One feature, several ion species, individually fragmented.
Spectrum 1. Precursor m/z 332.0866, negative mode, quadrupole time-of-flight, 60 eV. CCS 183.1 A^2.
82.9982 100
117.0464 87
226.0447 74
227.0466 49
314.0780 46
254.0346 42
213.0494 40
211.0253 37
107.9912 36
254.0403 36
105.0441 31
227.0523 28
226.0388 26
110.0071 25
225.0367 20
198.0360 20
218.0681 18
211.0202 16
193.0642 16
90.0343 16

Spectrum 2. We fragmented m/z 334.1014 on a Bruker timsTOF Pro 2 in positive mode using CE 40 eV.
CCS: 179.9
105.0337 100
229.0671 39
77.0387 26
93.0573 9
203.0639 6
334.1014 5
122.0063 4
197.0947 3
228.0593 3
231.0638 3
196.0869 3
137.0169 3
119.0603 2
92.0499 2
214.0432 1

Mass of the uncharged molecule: 333.0939 from 332.0866 as [M-H]-; 333.0941 from 334.1014 as [M+H]+.
{"formula": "C19H15N3OS", "fragments": "from the [M+H]+ precursor, 105.0337 C7H5O+; 93.0573 C6H7N+; 77.0387 C6H5+", "name": "N-[6-methyl-2-(thiophen-2-yl)imidazo[1,2-a]pyridin-3-yl]benzamide", "smiles": "Cc1ccc2nc(-c3cccs3)c(NC(=O)c3ccccc3)n2c1"}
